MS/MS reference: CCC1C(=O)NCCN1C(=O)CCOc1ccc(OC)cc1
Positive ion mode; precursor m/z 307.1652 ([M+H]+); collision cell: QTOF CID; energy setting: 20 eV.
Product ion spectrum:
(72.0448, 3) (C3H6NO+)
(98.0604, 7) (C5H8NO+)
(101.1079, 15) (C5H13N2+)
(111.0922, 11) (C6H11N2+)
(127.0875, 4) (C6H11N2O+)
(129.1029, 100) (C6H13N2O+)
(137.0602, 7) (C8H9O2+)
(155.1184, 12) (C8H15N2O+)
(179.0710, 25) (C10H11O3+)
(183.1135, 87) (C9H15N2O2+)
(222.1131, 48) (C12H16NO3+)
(279.1706, 32) (C15H23N2O3+)
(307.1657, 37) (C16H23N2O4+)
CCS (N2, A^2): 178.1
